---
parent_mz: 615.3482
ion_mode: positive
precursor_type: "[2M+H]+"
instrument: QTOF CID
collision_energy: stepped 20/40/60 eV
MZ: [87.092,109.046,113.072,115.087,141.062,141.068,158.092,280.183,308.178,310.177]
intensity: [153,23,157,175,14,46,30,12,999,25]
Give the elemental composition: C16H22FN3O2. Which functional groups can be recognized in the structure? lactam, urea, benzene ring, piperazine, aryl fluoride. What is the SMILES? CC1CN(C(=O)NCC(C)(C)c2cccc(F)c2)CC(=O)N1.
